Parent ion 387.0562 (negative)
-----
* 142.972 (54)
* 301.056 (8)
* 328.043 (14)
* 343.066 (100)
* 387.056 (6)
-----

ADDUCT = [M-H]-
FORMULA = C19H17ClN2O3S
RDBE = 12
GROUPS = carboxylic acid; amide; benzene ring; indole; aryl chloride
SMILES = CC(=O)Nc1cccc2c1c(Sc1ccc(Cl)cc1)c(C)n2CC(=O)O
INSTRUMENT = Orbitrap ID-X
COLLISION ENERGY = NCE 20
